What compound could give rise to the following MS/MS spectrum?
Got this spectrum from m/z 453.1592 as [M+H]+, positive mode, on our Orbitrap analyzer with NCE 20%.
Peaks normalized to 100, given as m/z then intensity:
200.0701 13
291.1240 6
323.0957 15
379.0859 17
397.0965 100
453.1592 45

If [M+H]+ is correct, the neutral compound is 453.1592 - 1.0073 = 452.1519 Da.
Q: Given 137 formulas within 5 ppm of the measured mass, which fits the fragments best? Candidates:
C23H24N4O4S +0.2 ppm, 100%
C15H25F5N4O4S +0.6 ppm, 100%
C15H20N10O7 +0.6 ppm, 100%
C19H29FO9S +0.6 ppm, 100%
C22H26ClFN2O5 +1.1 ppm, 100%
Although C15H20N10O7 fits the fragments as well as C23H24N4O4S does, the formula is C23H24N4O4S (+0.2 ppm, RDBE 14).
The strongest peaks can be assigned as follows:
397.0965 C19H17N4O4S+, loss of butene (C4H8)
379.0859 C19H15N4O3S+, loss of C4H10O
323.0957 C17H15N4OS+, loss of C6H10O3
The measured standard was tert-butyl 2-[2-oxo-3-[(5-pyridin-4-yl-1,3,4-oxadiazol-2-yl)sulfanyl]-4,5-dihydro-3H-1-benzazepin-1-yl]acetate (C23H24N4O4S), SMILES O(C(=O)CN1C(=O)C(Sc2nnc(-c3ccncc3)o2)CCc2ccccc21)C(C)(C)C.
